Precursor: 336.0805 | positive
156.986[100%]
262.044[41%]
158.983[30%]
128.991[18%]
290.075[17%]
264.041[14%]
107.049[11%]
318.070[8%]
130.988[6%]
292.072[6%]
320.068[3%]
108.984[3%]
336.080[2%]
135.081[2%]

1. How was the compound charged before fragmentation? [M+H]+
2. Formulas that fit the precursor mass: C17H15ClFNO3 (+2.3 ppm), C8H20ClFN5O2PS (-4.7 ppm), C13H19FNO4PS (-7.2 ppm), C12H18ClN3O4S (+7.7 ppm); 89 CHNOPSFCl formulas within 10 ppm
3. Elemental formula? C17H15ClFNO3
4. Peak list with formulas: 318.070 C17H14ClFNO2+; 290.075 C16H14ClFNO+; 262.044 C14H10ClFNO+; 156.986 C7H3ClFO+; 128.991 C6H3ClF+
5. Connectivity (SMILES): CC(Cc1ccc(NC(=O)c2ccc(Cl)cc2F)cc1)C(=O)O
6. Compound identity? 3-[4-(4-chloro-2-fluorobenzamido)phenyl]-2-methylpropanoic acid
7. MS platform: Bruker timsTOF Pro 2
8. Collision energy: stepped 20/40/60 eV
9. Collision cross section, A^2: 179.1
